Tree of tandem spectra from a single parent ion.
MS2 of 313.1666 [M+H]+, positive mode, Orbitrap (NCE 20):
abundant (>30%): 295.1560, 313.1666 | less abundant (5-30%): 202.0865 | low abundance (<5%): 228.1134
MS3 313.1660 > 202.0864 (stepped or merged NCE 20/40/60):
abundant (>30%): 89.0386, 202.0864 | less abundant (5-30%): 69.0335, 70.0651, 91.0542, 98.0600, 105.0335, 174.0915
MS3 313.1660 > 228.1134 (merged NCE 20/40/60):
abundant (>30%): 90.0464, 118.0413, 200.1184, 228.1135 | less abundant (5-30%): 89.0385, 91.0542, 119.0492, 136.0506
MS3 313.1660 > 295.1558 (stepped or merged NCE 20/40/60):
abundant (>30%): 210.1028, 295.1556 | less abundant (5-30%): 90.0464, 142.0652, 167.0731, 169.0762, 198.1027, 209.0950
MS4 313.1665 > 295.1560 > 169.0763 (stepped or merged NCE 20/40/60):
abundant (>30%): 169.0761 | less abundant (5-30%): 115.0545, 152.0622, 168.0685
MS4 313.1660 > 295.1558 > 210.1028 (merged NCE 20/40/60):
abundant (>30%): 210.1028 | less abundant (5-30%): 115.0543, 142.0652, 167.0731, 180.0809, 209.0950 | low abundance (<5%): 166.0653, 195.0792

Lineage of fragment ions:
C17H21N4O2+ -(C5H9N3)-> C12H12NO2+
C17H21N4O2+ -(C4H7NO)-> C13H14N3O+
C17H21N4O2+ -(H2O)-> C17H19N4O+ -(C6H10N2O)-> C11H9N2+
C17H21N4O2+ -(H2O)-> C17H19N4O+ -(C4H7NO)-> C13H12N3+
1. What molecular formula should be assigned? C17H20N4O2
2. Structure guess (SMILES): Cc1[nH]nc(NC(=O)c2ccc(CN3CCCC3=O)cc2)c1C
